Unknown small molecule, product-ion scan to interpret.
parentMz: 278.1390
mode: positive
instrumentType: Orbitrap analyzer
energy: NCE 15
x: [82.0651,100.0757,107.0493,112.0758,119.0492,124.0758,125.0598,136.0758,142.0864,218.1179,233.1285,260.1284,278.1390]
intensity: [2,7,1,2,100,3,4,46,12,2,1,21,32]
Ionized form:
[M+H]+
Q: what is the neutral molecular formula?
C15H19NO4
Structure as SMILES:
Cc1ccc(C(=O)NC2(CC(=O)O)CCOCC2)cc1
